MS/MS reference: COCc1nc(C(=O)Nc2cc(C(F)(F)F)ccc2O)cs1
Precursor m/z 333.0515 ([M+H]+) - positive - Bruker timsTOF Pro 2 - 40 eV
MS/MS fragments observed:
156.0122 1.000 | 227.0433 0.217 | 98.0063 0.064 "C4H4NS+" | 158.0100 0.061 | 242.9963 0.055 | 241.9884 0.037 | 215.0433 0.028 | 124.9934 0.024 "C5H3NOS+" | 96.9980 0.021 "C4H3NS+"
